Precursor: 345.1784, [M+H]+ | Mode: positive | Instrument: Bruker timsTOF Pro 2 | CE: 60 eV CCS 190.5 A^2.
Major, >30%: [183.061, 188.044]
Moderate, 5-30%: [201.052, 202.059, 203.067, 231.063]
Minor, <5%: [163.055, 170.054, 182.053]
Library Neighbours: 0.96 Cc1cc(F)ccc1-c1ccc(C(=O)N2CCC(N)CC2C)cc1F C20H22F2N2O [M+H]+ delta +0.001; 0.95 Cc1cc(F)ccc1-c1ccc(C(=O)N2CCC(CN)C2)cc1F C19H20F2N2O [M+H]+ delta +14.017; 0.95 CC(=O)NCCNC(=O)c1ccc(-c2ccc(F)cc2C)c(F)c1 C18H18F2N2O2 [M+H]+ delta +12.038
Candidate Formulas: C20H22F2N2O (+3.2 ppm), C17H29ClN2OS (+6.4 ppm), C23H21FN2 (+6.5 ppm); 47 CHNOPSFCl formulas within 10 ppm
Formula: C20H22F2N2O
Smiles: CNCC1CCN(C(=O)c2ccc(-c3ccc(F)cc3C)c(F)c2)C1
